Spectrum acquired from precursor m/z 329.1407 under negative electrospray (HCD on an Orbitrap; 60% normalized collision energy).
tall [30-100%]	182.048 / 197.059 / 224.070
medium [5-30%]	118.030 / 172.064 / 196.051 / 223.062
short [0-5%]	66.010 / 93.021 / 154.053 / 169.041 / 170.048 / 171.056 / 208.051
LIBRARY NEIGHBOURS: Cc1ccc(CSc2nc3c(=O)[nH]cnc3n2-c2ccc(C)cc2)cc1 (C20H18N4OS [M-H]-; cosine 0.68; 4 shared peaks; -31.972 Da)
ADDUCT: [M-H]-
NEUTRAL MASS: 330.1481
FORMULA: C20H18N4O
FRAGMENTS: 224.070 C12H8N4O-; 223.062 C12H7N4O-
CLASS: Substituted pyrroles
GROUPS: phenol; benzene ring; pyrimidine
SMILES: CC(Nc1ncnc2[nH]c(-c3ccc(O)cc3)cc12)c1ccccc1
